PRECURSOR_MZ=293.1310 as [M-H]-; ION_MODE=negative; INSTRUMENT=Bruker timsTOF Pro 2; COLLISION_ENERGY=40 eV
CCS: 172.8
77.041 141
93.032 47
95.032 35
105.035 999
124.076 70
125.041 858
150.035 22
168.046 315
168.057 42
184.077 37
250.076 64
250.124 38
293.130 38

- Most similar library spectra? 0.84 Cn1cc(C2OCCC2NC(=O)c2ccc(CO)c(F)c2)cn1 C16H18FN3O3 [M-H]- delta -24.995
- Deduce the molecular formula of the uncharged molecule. C15H19FN2O3
- Determine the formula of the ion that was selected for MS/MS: C15H18FN2O3-
- Peak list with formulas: 250.124 C14H17FNO2-, 250.076 C12H11FN2O3-, 125.041 C7H6FO-, 124.076 C7H10NO-, 105.035 C7H5O-
- Molecular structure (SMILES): CC1(C)NC(=O)CCC1NC(=O)c1ccc(CO)c(F)c1
